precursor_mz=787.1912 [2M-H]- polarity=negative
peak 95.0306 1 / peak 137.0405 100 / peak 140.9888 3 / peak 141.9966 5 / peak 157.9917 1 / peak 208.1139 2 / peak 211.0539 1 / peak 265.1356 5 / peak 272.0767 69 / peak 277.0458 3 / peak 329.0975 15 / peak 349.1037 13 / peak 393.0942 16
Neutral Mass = 394.0999
Formula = C18H19FN2O5S
Fragments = 272.0767 C12H15FNO3S-; 141.9966 C5H4NO2S-; 137.0405 C8H6FO-
Groups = carboxylic acid; sulfonamide; benzene ring; pyridine; morpholine; aryl fluoride
Smiles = CC1(C)COC(c2cccc(F)c2)CN1S(=O)(=O)c1cncc(C(=O)O)c1
Instrument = Bruker timsTOF Pro 2
Collision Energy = 60 eV
Ccs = 258.5
